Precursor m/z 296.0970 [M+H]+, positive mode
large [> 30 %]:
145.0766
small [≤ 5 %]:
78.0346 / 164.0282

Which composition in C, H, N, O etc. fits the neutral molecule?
C15H13N5S
Parent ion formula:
C15H14N5S+
For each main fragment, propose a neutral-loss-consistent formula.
145.0766 C9H9N2+
Precursor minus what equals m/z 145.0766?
C6H5N3S
Identify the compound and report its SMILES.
c12ncnc(NCCc3cn4ccccc4n3)c1ccs2
Q: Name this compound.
N-(2-{imidazo[1,2-a]pyridin-2-yl}ethyl)thieno[2,3-d]pyrimidin-4-amine
Which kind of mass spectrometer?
Bruker timsTOF Pro 2
CE:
40 eV
Collision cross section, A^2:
166.3
